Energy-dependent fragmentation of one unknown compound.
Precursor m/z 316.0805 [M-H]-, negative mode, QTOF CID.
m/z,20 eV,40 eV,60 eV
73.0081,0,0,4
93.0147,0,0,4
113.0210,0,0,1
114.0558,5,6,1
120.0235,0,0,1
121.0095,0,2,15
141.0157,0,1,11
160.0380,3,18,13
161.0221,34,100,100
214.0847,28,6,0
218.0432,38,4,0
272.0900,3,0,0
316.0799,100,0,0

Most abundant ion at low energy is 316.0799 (C14H13F3NO4-); at high energy it is 161.0221 (C7H4F3O-).
Q: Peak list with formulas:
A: 218.0432 C9H7F3NO2-, 214.0847 C11H11F3N-, 161.0221 C7H4F3O-, 141.0157 C7H3F2O-, 121.0095 C7H2FO-
Q: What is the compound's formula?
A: C14H14F3NO4
Q: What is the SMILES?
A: O=C(O)C1CCN(C(=O)COc2cccc(C(F)(F)F)c2)C1
